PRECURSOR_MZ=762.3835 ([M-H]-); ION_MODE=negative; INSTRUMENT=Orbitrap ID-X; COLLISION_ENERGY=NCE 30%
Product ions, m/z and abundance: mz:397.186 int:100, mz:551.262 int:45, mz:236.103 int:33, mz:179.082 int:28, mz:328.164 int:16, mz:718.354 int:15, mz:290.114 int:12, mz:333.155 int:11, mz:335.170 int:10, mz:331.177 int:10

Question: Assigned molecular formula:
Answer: C39H53N7O9
Question: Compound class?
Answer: Organic acids and derivatives > Carboxylic acids and derivatives > Amino acids, peptides, and analogues
Question: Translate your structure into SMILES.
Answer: C(C)(C)C1NC(=O)c2ccccc2NC(=O)C(Cc2ccc(O)cc2)NC(=O)C(C)NC(=O)C(C(C)O)NC(=O)C(C(C)CC)NC(=O)C2CCCN2C1=O
